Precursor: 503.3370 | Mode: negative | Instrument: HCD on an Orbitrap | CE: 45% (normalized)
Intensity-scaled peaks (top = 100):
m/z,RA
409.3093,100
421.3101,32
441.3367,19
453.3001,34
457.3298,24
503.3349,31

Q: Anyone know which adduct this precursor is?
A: [M-H]-
Q: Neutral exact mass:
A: 504.3451
Q: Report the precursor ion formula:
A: C30H47O6-
Q: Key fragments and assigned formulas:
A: 457.3298 C29H45O4-; 453.3001 C29H41O4-; 441.3367 C29H45O3-; 421.3101 C29H41O2-; 409.3093 C28H41O2-
Q: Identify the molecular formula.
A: C30H48O6
Q: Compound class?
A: Lipids and lipid-like molecules > Prenol lipids > Triterpenoids
Q: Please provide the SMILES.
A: CC1(C)CCC2(C(=O)O)CCC3(C)C(=CCC4C5(C)CC(O)C(O)C(C)(CO)C5CCC43C)C2C1O
Q: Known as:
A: arjungenin
